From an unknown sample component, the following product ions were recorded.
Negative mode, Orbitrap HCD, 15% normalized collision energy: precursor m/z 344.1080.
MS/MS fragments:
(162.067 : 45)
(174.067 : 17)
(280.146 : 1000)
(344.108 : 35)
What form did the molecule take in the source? [M-H]-
Suggest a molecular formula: C17H19N3O3S
Proposed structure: CC(C(=O)Nc1ccc2c(c1)N(C)S(=O)(=O)N2C)c1ccccc1
